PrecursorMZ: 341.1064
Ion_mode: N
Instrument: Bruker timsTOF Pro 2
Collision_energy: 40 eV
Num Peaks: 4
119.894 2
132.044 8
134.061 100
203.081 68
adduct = [M-H]-
formula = C19H19ClN2O2
smiles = c1(Cl)ccc(C2CC(NC(=O)c3cc(C4CC4)[nH]c(=O)c3)C2)cc1
